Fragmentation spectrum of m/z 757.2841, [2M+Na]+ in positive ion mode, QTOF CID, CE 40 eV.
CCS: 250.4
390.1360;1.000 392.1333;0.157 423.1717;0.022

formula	C18H23ClFN3O2
precursor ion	C36H46Cl2F2N6NaO4+
